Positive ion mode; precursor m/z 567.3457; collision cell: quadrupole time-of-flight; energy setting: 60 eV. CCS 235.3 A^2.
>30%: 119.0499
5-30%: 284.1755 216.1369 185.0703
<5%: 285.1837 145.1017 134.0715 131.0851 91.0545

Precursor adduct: [2M+H]+. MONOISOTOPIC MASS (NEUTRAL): 283.1685. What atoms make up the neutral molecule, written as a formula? C17H21N3O. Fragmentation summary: 284.1755 C17H22N3O+, 216.1369 C14H18NO+, 185.0703 C11H9N2O+, 119.0499 C8H7O+, 91.0545 C7H7+. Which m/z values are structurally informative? 91.0545 = benzyl/tropylium. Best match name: 1-({3-[2-(propan-2-yl)azetidine-1-carbonyl]phenyl}methyl)-1H-imidazole. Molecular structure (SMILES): CC(C)C1CCN1C(=O)c1cccc(Cn2ccnc2)c1.
